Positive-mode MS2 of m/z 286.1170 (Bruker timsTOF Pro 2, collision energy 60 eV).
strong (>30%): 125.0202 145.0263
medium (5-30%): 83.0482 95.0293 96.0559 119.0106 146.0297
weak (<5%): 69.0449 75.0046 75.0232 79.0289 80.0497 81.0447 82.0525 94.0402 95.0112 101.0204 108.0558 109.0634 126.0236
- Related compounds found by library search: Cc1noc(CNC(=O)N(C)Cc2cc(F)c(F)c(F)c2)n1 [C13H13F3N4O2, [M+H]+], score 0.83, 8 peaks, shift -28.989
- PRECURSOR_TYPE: [M+H]+
- Formula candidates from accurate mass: C15H18ClF2N (+0.5 ppm), C8H20FN5OS2 (+1.4 ppm), C13H14F3N3O (+2.9 ppm), C9H21Cl2N5O (-9.1 ppm); 29 CHNOPSFCl formulas within 10 ppm
- Assigned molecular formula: C13H14F3N3O
- Degree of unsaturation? 7
- Please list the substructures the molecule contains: methoxy, benzene ring, pyrazole, aryl fluoride
- Candidate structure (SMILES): COCCn1ccc(NCc2cc(F)c(F)c(F)c2)n1
- What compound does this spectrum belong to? 1-(2-methoxyethyl)-N-[(3,4,5-trifluorophenyl)methyl]-1H-pyrazol-3-amine
